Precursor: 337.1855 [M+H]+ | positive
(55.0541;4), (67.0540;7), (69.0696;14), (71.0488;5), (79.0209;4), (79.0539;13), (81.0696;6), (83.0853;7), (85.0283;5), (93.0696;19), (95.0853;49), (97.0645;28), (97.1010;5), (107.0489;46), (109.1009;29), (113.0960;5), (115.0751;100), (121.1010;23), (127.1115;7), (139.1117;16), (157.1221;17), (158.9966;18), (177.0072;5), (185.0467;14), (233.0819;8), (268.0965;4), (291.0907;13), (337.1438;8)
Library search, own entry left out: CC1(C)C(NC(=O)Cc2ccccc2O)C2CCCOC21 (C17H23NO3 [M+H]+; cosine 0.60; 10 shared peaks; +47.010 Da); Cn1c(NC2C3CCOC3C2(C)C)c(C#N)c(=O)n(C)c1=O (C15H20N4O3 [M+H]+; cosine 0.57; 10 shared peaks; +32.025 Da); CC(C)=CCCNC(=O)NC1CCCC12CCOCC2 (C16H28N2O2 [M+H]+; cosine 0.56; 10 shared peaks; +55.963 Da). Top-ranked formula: C15H28O8. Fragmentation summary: 115.0751 C6H11O2+, 107.0489 C7H7O+, 95.0853 C7H11+. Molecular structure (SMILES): C=CC(CO)C(CCO)CCOC1OC(CO)C(O)C(O)C1O. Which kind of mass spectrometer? Orbitrap ID-X. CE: NCE 30%.
